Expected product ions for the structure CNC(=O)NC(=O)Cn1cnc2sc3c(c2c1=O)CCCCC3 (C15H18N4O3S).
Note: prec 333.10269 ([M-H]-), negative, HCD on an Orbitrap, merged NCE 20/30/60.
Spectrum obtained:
above 30% of base peak:
41.99803 [CNO-] / 219.05948 [C11H11N2OS-] / 276.08018 [C13H14N3O2S-] / 333.10165 [C15H17N4O3S-]
5-30%:
83.02460 [C3H3N2O-] / 192.04831 / 233.07507 [C12H13N2OS-]
